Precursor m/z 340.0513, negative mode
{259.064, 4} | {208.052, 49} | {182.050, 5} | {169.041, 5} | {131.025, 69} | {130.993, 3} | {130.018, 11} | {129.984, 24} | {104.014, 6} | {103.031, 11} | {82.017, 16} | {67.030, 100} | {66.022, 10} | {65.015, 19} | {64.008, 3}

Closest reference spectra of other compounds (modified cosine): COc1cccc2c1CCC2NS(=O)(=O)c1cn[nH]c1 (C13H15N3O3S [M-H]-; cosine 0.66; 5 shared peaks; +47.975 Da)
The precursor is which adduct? [M-H]-
MolecularFormula: C15H11N5O3S
Q: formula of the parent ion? C15H10N5O3S-
Exercise: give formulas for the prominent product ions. 208.052 C12H6N3O-, 131.025 C7H3N2O-, 103.031 C6H3N2-, 67.030 C3H3N2-, 65.015 C3HN2-
How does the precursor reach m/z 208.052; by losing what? C3H4N2O2S
What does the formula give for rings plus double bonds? 13
Structure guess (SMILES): O=S(=O)(Nc1ccc2nc(-c3ccccn3)oc2c1)c1cn[nH]c1
Any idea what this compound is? N-[2-(pyridin-2-yl)-1,3-benzoxazol-6-yl]-1H-pyrazole-4-sulfonamide
Instrument: Bruker timsTOF Pro 2
CE: 60 eV
Collision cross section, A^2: 182.4
